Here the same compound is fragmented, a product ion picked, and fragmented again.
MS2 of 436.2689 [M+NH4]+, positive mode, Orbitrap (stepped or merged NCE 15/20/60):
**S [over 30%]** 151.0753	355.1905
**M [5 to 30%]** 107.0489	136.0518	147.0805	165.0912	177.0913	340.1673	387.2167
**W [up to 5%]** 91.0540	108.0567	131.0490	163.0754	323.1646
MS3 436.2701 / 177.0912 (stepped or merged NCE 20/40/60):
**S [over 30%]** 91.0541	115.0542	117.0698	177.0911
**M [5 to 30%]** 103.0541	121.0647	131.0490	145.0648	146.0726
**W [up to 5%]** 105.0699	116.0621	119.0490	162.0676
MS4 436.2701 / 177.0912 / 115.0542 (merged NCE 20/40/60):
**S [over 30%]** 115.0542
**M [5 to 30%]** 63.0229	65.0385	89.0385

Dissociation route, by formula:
C24H38NO6+, minus C13H25NO4 gives C11H13O2+, minus C2H6O2 gives C9H7+
- Which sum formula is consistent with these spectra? C24H34O6
- Chemotaxonomic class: Dibenzylbutane lignans
- Canonical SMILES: COCC(Cc1ccc(OC)c(OC)c1)C(COC)Cc1ccc(OC)c(OC)c1
- Chemical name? Phyllanthin
